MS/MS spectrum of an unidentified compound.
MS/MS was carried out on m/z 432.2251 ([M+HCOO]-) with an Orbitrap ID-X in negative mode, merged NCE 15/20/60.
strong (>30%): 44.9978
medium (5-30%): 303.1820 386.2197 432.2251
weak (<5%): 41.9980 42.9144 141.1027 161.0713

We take [M+HCOO]-, so the intact neutral weighs 432.2251 - 44.9982 = 387.2269 Da.
Tolerance 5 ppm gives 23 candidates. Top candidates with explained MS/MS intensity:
C18H31F2N5S +0.2 ppm, 100%
C20H29N5O3 -0.4 ppm, 100%
C15H30ClN9O +1.8 ppm, 100%
C14H30N9O2P +2.3 ppm, 100%
C15H29F4N5O2 +3.0 ppm, 100%
Tie-break: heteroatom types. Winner C20H29N5O3 (-0.4 ppm, RDBE 9); runner-up C18H31F2N5S needs more element kinds.
Explained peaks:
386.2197 C20H28N5O3-, loss of formic acid from the adduct (CH2O2)
303.1820 C16H23N4O2-, loss of C5H7NO3
141.1027 C7H13N2O-, loss of C14H17N3O4
41.9980 CNO-, loss of C20H30N4O4; cyanate
Taken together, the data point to Cn1cncc1C1C(C(=O)N2CCCC(CC(N)=O)C2)CCC(=O)N1C1CC1 (C20H29N5O3).
